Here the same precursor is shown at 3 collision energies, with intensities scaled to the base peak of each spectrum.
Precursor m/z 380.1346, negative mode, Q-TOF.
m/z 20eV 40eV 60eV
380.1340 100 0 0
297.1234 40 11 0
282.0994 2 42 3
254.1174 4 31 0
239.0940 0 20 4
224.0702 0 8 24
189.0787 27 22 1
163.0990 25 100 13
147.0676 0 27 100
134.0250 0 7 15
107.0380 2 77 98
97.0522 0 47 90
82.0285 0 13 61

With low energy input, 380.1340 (C17H17F3N5O2-) is the prominent product ion; with high energy input, 147.0676 (C7H7N4-) is.
Adduct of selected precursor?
[M-H]-
Chemical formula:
C17H18F3N5O2
In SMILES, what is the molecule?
CC1=C(C(=O)Nc2ccc(OCC(F)(F)F)cc2)C(C)n2ncnc2N1C
